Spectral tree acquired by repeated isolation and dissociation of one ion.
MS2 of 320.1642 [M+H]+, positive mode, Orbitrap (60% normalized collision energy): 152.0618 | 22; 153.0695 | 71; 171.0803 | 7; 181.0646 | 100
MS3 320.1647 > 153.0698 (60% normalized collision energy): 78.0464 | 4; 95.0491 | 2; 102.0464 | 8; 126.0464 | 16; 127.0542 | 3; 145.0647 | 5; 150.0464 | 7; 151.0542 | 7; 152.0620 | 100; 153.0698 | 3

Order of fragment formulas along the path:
C21H22NO2+ -(C9H13NO2)-> C12H9+
FORMULA: C21H21NO2
SMILES: O=C(c1ccc(-c2ccccc2)cc1)N1CC2CC3CC2C1C3O
